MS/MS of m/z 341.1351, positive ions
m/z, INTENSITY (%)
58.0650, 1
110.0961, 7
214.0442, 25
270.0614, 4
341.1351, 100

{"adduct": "[M+H]+", "candidate_formulas": "C16H24N2O2S2 (-0.3 ppm), C12H20F3N4O2P (+0.7 ppm), C15H26ClFO3S (+0.9 ppm), C13H25O8P (-2.6 ppm); 35 CHNOPSFCl formulas within 5 ppm", "formula": "C16H24N2O2S2", "fragments": "270.0614 C12H16NO2S2+, 110.0961 C7H12N+", "smiles": "O=S(=O)(c1ccccc1)N1CCCSCC1CN1CCCC1", "instrument": "Orbitrap ID-X", "collision_energy": "20% (normalized)"}
